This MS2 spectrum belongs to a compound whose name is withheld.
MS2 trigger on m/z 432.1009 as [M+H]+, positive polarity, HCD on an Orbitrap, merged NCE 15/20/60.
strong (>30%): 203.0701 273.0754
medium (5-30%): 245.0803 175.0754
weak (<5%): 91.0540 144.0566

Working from [M+H]+: M = 432.1009 - 1.0073 = 431.0936 Da.
Q: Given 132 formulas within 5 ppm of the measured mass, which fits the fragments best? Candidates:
C22H19ClFNO5 +0.1 ppm, 100%
C15H13N9O7 -0.4 ppm, 100%
C15H21N5O6S2 +0.7 ppm, 100%
Tie-break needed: C22H19ClFNO5 = C15H13N9O7 on fragment coverage. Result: C22H19ClFNO5 (+0.1 ppm, RDBE 13).
Can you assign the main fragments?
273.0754 C15H13O5+, loss of C7H7ClFN
245.0803 C14H13O4+, loss of C8H7ClFNO
203.0701 C12H11O3+, loss of C10H9ClFNO2
175.0754 C11H11O2+, loss of C11H9ClFNO3
Structure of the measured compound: 3-{2-[(2-chloro-6-fluorobenzyl)amino]-2-oxoethyl}-4,7-dimethyl-2-oxo-2H-chromen-5-yl acetate, C22H19ClFNO5, CC(=O)Oc1cc(C)cc2oc(=O)c(CC(=O)NCc3c(F)cccc3Cl)c(C)c12.
